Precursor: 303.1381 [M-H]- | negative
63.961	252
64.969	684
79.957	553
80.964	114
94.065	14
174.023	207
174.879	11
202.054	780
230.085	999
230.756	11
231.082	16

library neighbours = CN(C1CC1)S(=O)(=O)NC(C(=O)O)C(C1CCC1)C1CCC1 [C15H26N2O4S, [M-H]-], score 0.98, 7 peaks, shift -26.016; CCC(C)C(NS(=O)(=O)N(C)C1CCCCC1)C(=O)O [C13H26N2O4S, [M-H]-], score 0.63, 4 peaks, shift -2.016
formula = C13H24N2O4S
fragments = 230.085 C10H16NO3S-; 202.054 C8H12NO3S-; 174.023 C6H8NO3S-; 79.957 O3S-; 64.969 HO2S-; 63.961 O2S-
smiles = CN(C)S(=O)(=O)NC(C(=O)O)C(C1CCC1)C1CCC1
instrument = Bruker timsTOF Pro 2
collision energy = 40 eV
ccs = 177.8
